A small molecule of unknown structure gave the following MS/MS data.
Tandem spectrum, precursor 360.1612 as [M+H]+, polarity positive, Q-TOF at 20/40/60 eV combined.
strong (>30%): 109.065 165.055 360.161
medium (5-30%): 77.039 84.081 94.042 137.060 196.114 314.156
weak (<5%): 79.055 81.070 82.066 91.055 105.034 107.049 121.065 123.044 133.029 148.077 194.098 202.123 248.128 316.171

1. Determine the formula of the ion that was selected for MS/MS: C20H23FNO4+
2. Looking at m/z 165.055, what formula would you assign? C9H9O3+
3. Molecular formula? C20H22FNO4
4. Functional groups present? carboxylic acid, methoxy, tertiary amine, benzene ring, piperidine, aryl fluoride
5. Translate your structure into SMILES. COc1cccc(C(C(=O)O)N2CCC(Oc3cccc(F)c3)CC2)c1
